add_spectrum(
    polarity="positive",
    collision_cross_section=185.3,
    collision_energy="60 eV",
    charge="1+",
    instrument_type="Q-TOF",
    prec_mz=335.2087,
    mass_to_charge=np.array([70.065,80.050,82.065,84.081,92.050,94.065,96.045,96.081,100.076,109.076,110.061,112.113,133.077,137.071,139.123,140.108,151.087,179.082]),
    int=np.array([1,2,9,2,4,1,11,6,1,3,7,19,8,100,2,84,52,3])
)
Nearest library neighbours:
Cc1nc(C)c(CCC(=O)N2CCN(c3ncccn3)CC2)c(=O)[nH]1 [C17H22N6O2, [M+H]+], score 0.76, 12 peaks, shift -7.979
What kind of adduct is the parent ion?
[M+H]+
Candidate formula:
C17H26N4O3
Which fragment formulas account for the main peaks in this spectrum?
151.087 C8H11N2O+; 140.108 C8H14NO+; 137.071 C7H9N2O+
2D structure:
O=C1CCCCN1C(C)CNC(=O)CCc1c(C)nc(C)[nH]c1=O
Name:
3-(2,4-dimethyl-6-oxo-1,6-dihydropyrimidin-5-yl)-N-[2-(2-oxopiperidin-1-yl)propyl]propanamide
